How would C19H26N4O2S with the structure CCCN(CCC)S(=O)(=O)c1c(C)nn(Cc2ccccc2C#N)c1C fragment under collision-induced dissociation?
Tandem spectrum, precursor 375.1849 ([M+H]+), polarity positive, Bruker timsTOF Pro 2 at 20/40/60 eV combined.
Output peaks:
dominant (>30%): 116.0500 274.0652 375.1854
intermediate (5-30%): 89.0392 100.1127 164.0745 167.0735 292.0755
Collision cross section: 186.4
